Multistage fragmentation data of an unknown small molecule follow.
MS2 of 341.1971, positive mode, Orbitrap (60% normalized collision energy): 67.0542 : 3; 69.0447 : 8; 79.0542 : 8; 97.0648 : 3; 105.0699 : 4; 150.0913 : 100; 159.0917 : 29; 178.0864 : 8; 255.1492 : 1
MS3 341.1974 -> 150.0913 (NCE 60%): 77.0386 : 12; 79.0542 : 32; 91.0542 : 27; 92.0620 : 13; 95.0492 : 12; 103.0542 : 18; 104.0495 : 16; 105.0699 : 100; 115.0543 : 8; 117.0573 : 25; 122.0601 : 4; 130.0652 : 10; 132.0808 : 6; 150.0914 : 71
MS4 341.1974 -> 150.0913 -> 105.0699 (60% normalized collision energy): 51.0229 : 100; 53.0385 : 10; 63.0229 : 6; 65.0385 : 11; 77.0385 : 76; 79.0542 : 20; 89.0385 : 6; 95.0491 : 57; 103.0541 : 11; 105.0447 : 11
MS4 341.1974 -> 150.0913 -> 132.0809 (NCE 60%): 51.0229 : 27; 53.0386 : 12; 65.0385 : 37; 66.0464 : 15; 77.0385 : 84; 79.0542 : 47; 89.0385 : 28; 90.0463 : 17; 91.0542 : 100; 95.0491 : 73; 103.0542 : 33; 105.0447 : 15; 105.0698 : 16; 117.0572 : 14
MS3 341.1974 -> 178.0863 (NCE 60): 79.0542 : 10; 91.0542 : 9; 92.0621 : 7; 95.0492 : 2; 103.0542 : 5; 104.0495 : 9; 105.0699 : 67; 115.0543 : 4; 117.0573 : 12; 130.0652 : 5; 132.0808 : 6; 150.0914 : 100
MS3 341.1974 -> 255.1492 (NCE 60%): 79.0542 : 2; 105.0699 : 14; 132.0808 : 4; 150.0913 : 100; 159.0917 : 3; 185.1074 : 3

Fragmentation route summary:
C19H25N4O2+ -(C10H13N3O)-> C9H12NO+ -(CH3NO)-> C8H9+
C19H25N4O2+ -(C10H13N3O)-> C9H12NO+ -(H2O)-> C9H10N+
C19H25N4O2+ -(C3H6N2O)-> C16H19N2O+
ADDUCT: [M+H]+
FORMULA: C19H24N4O2
SMILES: O=C(NC1CC(Cn2ccnc2)CC1O)c1cc2c(cn1)CCCC2
